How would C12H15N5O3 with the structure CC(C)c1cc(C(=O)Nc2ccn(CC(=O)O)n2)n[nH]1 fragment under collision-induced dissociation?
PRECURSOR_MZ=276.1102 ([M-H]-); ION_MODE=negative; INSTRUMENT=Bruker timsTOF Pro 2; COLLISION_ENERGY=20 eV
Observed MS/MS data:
67.031  22 [C3H3N2-], 109.078  214 [C6H9N2-], 152.083  1000 [C7H10N3O-], 164.082  445, 177.077  44, 232.121  878 [C11H14N5O-]
